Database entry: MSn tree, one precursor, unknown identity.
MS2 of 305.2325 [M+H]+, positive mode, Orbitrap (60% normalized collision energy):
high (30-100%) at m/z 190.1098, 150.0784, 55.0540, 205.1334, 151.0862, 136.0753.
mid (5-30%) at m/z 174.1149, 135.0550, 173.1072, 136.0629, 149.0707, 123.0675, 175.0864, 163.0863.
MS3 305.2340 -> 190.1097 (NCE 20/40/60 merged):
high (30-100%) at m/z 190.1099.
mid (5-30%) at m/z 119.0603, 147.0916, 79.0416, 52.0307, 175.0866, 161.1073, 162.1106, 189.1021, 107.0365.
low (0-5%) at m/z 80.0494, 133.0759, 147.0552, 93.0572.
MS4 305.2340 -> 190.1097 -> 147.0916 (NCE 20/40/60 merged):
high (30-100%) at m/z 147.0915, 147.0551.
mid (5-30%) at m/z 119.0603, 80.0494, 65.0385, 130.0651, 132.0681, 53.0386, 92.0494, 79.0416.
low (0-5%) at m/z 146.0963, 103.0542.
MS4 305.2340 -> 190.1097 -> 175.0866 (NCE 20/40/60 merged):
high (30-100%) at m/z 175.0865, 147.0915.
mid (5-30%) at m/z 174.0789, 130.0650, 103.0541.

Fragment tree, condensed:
C17H29N4O+ -(C6H15N2)-> C11H14N2O+ -(C2H3O)-> C9H11N2+
C17H29N4O+ -(C6H15N2)-> C11H14N2O+ -(CH3)-> C10H11N2O+
Formula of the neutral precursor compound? C17H28N4O. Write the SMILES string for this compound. COc1cc(N2CCC(N3CCN(C)CC3)CC2)ccc1N.
